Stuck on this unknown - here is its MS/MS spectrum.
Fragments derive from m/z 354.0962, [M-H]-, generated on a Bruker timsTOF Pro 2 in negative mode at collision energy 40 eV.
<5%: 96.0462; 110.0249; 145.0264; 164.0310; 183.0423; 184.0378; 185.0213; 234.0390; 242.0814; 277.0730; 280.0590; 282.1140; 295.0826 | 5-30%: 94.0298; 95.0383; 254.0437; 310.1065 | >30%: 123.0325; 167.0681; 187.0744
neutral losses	CO2 (carbon dioxide) to 310.1065
formula	C17H16F3NO4
smiles	CC(C)(CNC(=O)c1cc(C(=O)O)co1)c1ccc(C(F)(F)F)cc1
name	5-({2-methyl-2-[4-(trifluoromethyl)phenyl]propyl}carbamoyl)furan-3-carboxylic acid
